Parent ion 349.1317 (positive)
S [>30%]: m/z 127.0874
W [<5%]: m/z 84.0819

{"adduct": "[M+H]+", "neutral_mass": "348.1234", "formula": "C16H17FN4O4", "precursor_ion": "C16H18FN4O4+", "smiles": "O=C(NCCCN1CCOC1=O)c1nn(-c2ccccc2F)cc1O", "instrument": "Bruker timsTOF Pro 2", "collision_energy": "stepped 20/40/60 eV", "ccs": "243.5"}
